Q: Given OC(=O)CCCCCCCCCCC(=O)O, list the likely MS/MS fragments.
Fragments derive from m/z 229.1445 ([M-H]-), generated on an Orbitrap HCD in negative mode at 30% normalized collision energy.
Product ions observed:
s (over 30%): [167.1437 [C11H19O-], 211.1332 [C12H19O3-], 229.1436 [C12H21O4-]]
w (up to 5%): [185.1544 [C11H21O2-]]
